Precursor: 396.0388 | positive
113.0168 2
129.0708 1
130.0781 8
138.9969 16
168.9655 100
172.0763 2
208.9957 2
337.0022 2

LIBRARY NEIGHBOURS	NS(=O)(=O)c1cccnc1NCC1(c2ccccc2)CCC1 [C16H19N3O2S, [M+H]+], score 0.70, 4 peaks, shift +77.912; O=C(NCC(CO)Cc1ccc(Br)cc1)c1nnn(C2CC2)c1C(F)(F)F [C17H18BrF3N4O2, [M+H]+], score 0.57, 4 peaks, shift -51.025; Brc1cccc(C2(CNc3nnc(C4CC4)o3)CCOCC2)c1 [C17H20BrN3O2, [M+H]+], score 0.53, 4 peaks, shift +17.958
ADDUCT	[M+H]+
FORMULA	C16H18BrN3O2S
SMILES	COCc1csc(NC(=O)N2CC(Cc3ccccc3Br)C2)n1
INSTRUMENT	Bruker timsTOF Pro 2
COLLISION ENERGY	40 eV
CCS	186.4
